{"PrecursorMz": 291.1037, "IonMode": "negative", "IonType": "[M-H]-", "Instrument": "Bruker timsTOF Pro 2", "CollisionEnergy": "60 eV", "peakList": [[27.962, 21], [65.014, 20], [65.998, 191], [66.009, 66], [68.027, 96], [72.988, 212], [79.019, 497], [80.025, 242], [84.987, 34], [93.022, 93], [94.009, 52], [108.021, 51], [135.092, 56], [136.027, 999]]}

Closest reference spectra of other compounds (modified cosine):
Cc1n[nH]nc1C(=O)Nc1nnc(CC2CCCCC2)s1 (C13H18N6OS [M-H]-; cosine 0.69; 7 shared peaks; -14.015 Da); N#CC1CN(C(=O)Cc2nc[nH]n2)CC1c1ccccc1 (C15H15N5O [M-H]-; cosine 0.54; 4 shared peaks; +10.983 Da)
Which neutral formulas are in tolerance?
C12H16N6OS (+1.2 ppm), C9H17FN6O2S (-2.7 ppm), C17H13FN4 (-5.0 ppm), C14H14F2N4O (-8.9 ppm), C6H16ClF3N8 (-9.9 ppm); 35 CHNOPSFCl formulas within 10 ppm
Best-fit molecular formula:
C12H16N6OS
Which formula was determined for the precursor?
C12H15N6OS-
Which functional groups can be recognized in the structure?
amide
Structure, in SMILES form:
O=C(Nc1nnc(CC2CCCCC2)s1)c1c[nH]nn1
What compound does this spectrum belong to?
N-[5-(cyclohexylmethyl)-1,3,4-thiadiazol-2-yl]-1H-1,2,3-triazole-4-carboxamide
